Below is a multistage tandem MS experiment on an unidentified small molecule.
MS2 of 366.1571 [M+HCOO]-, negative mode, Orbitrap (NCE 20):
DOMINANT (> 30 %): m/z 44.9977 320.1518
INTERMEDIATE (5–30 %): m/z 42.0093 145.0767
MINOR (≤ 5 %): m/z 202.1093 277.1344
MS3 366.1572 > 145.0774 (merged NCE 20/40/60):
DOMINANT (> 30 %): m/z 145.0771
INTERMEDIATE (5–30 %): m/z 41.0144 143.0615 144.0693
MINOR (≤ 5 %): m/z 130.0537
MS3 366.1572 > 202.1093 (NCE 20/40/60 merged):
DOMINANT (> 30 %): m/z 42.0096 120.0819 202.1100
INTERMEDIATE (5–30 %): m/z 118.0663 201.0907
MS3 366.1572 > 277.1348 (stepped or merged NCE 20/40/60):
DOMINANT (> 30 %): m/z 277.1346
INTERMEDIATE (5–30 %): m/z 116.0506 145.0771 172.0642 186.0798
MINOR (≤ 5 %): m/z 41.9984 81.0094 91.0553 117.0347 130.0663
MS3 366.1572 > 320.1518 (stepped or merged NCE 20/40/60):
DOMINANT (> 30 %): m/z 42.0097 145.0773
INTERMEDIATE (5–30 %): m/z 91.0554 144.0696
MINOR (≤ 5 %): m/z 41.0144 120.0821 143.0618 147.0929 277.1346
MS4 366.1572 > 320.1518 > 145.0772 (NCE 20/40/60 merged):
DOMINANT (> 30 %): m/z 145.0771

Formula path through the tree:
C19H20N5O3- -(C9H8O3)-> C10H12N5-
C19H20N5O3- -(CH2O2)-> C18H18N5O-
Question: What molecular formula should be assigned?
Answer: C18H19N5O
Question: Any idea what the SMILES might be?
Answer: Cc1ccc(-n2nnnc2CNC(=O)Cc2ccccc2)cc1C
